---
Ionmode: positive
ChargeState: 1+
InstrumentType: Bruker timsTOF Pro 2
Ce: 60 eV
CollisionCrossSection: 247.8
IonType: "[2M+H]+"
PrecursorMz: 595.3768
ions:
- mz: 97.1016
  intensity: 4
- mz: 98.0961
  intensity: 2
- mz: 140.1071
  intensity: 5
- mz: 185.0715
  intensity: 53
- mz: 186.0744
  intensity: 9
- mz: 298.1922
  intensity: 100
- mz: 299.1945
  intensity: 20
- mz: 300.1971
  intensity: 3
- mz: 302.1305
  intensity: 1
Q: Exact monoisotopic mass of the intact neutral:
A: 297.1841
Q: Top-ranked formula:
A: C18H23N3O
Q: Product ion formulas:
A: 298.1922 C18H24N3O+, 185.0715 C11H9N2O+, 140.1071 C8H14NO+
Q: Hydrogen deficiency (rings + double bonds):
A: 9
Q: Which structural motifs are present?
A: amide; benzene ring; piperidine; pyrazole
Q: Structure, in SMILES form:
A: Cc1cc(C(=O)N2CCC(C)(C)CC2)ccc1-n1cccn1
